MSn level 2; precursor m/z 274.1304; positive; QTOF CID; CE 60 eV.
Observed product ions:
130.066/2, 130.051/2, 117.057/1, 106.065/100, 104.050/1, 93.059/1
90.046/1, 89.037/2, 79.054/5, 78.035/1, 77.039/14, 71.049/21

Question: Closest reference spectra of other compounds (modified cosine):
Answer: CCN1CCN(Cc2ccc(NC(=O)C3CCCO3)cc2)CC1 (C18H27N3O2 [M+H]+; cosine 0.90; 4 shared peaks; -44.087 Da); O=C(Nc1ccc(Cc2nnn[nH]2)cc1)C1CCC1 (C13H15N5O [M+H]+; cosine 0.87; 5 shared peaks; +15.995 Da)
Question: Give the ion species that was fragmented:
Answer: [M+H]+
Question: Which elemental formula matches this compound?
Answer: C13H15N5O2
Question: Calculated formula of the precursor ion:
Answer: C13H16N5O2+
Question: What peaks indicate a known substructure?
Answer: 77.039 = phenyl
Question: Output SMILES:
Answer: O=C(Nc1ccc(Cc2nnn[nH]2)cc1)C1CCCO1
